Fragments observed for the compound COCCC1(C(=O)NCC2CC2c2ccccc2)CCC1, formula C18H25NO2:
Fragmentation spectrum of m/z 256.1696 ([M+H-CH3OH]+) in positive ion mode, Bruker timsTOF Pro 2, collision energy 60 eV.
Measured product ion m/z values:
{"peakList": [[65.039,44,"C5H5+"],[91.055,1000,"C7H7+"],[98.061,76,"C5H8NO+"],[103.055,53,"C8H7+"],[115.055,291,"C9H7+"],[116.063,191,"C9H8+"],[127.054,38,"C10H7+"],[128.063,107,"C10H8+"],[131.086,25,"C10H11+"]]}
Ion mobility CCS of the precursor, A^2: 163.2
